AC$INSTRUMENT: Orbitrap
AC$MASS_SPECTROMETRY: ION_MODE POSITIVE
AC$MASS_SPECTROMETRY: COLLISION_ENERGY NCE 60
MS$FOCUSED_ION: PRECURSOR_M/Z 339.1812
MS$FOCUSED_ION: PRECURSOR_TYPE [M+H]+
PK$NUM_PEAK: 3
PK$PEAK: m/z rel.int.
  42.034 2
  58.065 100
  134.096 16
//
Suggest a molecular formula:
C19H22N4O2
Formula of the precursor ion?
C19H23N4O2+
Unsaturation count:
11
Please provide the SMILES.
CN(C)Cc1noc2ccc(NC(=O)NCCc3ccccc3)cc12
